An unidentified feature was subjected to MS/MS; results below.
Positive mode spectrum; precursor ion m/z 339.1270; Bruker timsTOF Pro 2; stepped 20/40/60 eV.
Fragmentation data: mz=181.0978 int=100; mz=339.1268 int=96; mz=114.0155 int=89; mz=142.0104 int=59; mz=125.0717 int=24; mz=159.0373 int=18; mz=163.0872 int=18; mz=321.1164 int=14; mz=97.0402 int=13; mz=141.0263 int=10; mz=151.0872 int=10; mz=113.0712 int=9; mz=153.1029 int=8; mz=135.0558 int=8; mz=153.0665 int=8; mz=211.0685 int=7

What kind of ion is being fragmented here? [M+H]+
Exact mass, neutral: 338.1190
Which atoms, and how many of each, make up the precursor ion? C15H17F2N4O3+
Give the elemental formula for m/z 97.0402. C4H5N2O+
Molecular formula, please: C15H16F2N4O3
double_bond_equivalents: 9
Contained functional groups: amide; pyridine; pyrazole; aryl fluoride
Translate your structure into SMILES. CCn1cc(OC2COCC2NC(=O)c2ncc(F)cc2F)cn1
